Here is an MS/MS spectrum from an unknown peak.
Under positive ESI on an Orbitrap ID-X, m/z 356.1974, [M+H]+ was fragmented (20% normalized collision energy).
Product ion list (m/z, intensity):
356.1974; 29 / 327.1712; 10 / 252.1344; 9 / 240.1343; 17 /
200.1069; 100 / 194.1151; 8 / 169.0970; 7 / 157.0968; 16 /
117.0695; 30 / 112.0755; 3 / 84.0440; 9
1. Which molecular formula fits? C20H25N3O3
2. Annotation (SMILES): CC1(C(=O)NC2CC(=O)N(C3CC3c3ccccc3)C2)CCC(=O)NC1
